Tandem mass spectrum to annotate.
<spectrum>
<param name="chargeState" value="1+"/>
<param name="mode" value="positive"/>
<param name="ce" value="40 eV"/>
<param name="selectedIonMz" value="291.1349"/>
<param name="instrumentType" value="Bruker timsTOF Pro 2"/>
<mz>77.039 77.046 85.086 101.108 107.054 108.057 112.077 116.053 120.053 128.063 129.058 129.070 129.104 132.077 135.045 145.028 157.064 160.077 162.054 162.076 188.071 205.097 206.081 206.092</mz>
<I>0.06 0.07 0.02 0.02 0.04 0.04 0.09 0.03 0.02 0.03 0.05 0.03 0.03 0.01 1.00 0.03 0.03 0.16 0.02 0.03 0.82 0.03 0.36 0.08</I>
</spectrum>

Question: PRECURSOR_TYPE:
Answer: [M+H]+
Question: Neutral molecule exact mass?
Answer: 290.1267
Question: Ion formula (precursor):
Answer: C15H19N2O4+
Question: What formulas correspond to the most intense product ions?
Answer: 206.081 C11H12NO3+; 188.071 C11H10NO2+; 135.045 C8H7O2+
Question: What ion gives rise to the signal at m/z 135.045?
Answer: C8H7O2+
Question: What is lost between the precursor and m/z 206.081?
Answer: C4H7NO
Question: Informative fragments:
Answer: 77.039 = phenyl
Question: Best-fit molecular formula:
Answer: C15H18N2O4
Question: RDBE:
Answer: 8
Question: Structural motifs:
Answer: carboxylic acid; amide; lactam; benzene ring; piperazine
Question: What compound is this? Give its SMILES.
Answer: C1CNC(=O)C(C)(C)N1C(=O)Cc1cccc(C(=O)O)c1
Question: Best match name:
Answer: 3-[2-(2,2-dimethyl-3-oxopiperazin-1-yl)-2-oxoethyl]benzoic acid
